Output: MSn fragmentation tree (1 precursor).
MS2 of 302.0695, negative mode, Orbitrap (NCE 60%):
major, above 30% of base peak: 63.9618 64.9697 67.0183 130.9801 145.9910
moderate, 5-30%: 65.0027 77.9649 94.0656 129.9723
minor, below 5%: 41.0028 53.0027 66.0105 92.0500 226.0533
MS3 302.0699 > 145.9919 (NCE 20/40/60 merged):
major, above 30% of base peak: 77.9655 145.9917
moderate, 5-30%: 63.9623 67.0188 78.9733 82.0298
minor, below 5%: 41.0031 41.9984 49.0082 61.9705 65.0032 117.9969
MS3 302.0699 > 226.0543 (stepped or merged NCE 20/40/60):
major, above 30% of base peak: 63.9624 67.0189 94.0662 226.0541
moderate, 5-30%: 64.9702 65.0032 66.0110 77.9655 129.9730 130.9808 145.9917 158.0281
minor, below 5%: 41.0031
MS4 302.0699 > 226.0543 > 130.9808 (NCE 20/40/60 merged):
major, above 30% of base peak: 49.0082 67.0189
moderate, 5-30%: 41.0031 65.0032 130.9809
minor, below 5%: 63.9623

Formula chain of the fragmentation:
C12H16NO6S- -(C8H12O3)-> C4H4NO3S-
C12H16NO6S- -(C2H4O3)-> C10H12NO3S- -(C6H9N)-> C4H3O3S-
Which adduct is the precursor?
[M-H]-
Empirical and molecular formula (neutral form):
C12H17NO6S
Best-matching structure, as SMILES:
COCC1(C(=O)O)CCN(S(=O)(=O)c2ccoc2)CC1
